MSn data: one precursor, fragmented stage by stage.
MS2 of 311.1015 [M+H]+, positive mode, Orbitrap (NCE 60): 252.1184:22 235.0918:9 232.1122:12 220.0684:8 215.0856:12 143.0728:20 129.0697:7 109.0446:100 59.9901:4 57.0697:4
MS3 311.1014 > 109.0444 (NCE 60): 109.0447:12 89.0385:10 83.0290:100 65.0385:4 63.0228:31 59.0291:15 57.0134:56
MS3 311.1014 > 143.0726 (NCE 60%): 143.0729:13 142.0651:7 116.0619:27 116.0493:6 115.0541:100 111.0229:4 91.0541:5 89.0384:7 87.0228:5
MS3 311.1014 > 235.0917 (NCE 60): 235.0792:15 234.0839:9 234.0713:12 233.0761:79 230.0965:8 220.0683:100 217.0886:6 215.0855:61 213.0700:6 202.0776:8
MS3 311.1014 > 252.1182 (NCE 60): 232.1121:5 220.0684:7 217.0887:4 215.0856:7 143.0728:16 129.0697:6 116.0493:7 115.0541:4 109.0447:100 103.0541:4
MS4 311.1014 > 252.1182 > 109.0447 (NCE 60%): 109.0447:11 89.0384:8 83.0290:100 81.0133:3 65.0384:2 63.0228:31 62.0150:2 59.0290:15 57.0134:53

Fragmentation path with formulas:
C18H16FN2S+ -(C11H10N2S)-> C7H6F+
C18H16FN2S+ -(C8H7FNS)-> C10H9N+
C18H16FN2S+ -(CH4N2S)-> C17H12F+
C18H16FN2S+ -(CHNS)-> C17H15FN+ -(C10H9N)-> C7H6F+
formula: C18H15FN2S
smiles: C1(c2ccc(F)cc2)NC(=S)NC2=C1CCc1ccccc12
